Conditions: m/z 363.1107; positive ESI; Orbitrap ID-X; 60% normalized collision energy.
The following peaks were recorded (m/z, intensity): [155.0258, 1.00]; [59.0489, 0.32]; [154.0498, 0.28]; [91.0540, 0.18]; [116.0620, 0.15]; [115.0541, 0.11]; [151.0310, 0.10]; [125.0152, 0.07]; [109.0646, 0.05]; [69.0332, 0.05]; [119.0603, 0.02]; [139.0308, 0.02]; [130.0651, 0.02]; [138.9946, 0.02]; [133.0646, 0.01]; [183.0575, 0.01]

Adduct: [M+H]+
Formula: C18H19ClN2O4
Smiles: CCC(NC(=O)c1cc(C2CC2)on1)(C(=O)OC)c1ccc(Cl)cc1
